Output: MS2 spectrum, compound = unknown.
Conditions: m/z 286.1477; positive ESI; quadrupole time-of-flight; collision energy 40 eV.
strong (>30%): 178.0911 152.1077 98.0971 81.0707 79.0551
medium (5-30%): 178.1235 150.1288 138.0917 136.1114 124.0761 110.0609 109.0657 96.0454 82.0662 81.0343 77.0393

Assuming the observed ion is [M+H]+, M is 286.1477 - 1.0073 = 285.1404 Da.
Of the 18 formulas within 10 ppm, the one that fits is C14H23NO3S (+2.0 ppm, RDBE 4).
Main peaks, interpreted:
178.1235 C11H16NO+, loss of C3H8O2S
178.0911 C7H16NO2S+, loss of C7H8O
152.1077 C9H14NO+, loss of C5H10O2S
138.0917 C8H12NO+, loss of C6H12O2S
110.0609 C6H8NO+, loss of C8H16O2S
98.0971 C6H12N+, loss of C8H12O3S
82.0662 C5H8N+, loss of C9H16O3S
81.0707 C6H9+, loss of C8H15NO3S
79.0551 C6H7+, loss of C8H17NO3S
Interpreted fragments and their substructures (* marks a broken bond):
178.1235 *CCN(CC*)C(=O)C1CC1C1CC1
178.0911 *N1CCC(CS(C)(=O)=O)CC1
110.0609 *C(=O)N1CCC(*)CC1
98.0971 *CC1CCN(*)CC1
In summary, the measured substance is C1CC1C1CC1C(=O)N1CCC(CS(C)(=O)=O)CC1, of composition C14H23NO3S.
